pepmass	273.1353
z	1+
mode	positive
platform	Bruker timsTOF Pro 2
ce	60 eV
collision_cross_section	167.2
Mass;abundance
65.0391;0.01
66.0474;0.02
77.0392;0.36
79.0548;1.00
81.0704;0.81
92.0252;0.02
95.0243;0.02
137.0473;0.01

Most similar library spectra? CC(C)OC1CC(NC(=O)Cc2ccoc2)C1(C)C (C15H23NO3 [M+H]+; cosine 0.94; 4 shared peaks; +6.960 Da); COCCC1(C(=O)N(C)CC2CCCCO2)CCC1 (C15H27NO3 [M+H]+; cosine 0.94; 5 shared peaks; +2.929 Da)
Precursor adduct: [M+H]+
Determine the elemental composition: C14H16N4O2
Putative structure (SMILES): CCOc1cnc(-c2noc(C3CC=CCC3)n2)cn1
